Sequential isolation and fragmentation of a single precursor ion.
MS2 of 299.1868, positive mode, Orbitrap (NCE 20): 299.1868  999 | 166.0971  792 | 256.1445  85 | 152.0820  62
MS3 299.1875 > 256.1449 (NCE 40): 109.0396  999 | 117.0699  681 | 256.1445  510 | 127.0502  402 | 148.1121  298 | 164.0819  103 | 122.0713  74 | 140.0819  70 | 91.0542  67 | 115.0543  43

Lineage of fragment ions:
C17H23N4O+ -(C2H5N)-> C15H18N3O+
adduct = [M+H]+
formula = C17H22N4O
smiles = Cc1cc(C(=O)N2CCN(C)C(Cc3ccccc3)C2)n[nH]1
